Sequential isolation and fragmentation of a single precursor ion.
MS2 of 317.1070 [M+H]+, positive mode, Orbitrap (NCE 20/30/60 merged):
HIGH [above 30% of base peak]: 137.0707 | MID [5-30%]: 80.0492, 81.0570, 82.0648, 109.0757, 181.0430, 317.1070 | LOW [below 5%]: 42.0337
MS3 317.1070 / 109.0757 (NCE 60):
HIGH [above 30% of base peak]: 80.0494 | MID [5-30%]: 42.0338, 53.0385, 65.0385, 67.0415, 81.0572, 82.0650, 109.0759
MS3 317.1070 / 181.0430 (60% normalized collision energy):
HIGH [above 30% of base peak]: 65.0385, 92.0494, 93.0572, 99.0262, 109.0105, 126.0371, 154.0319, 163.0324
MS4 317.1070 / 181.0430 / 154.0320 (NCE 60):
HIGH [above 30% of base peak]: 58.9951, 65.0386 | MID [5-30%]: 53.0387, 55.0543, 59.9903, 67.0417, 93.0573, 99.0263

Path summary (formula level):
C15H17N4O2S+, minus C9H8N2O2S gives C6H9N2+
C15H17N4O2S+, minus C7H8N2O gives C8H9N2OS+, minus CHN gives C7H8NOS+
Deduce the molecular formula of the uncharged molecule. C15H16N4O2S
Output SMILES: c1(=O)c2c(C)c(C)sc2ncn1Cc1cnc(OC)nc1C
